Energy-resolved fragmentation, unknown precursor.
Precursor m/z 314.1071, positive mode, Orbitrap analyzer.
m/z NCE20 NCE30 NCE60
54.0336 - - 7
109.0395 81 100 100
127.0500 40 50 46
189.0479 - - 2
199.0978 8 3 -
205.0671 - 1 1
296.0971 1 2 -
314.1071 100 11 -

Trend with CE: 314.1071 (C15H16N5OS+) dominant early, 109.0395 (C5H5N2O+) dominant late.
Adduct	[M+H]+
Fragments	109.0395 C5H5N2O+
Formula	C15H15N5OS
Smiles	c1(C(=O)Nc2ccc(Nc3nc(C)cs3)cc2)ccn(C)n1
